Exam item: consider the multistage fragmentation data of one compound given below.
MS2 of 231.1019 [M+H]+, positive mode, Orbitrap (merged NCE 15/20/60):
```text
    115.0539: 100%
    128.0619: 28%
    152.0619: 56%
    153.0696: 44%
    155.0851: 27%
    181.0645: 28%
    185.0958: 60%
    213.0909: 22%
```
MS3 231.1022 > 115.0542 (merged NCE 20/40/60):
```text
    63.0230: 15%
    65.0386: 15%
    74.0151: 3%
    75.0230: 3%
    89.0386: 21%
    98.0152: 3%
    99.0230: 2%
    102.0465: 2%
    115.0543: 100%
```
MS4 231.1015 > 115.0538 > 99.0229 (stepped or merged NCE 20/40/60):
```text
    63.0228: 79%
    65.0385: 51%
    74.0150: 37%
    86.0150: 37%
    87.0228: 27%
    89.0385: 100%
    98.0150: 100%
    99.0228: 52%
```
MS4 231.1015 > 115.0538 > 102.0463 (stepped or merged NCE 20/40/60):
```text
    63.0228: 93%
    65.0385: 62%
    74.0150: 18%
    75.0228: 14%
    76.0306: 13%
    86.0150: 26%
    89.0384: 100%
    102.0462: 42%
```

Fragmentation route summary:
C14H15O3+ -(C5H8O3)-> C9H7+ -(CH4)-> C8H3+
C14H15O3+ -(C5H8O3)-> C9H7+ -(CH)-> C8H6+
{"formula": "C14H14O3", "np_class": "Shikimates and Phenylpropanoids / Styrylpyrones / Kavalactones and derivatives", "name": "Kawain", "smiles": "COC1=CC(=O)OC(C=Cc2ccccc2)C1", "reported_from": "Piper methysticum, Piper majusculum, Piper peltatum, Piper longum, among others"}
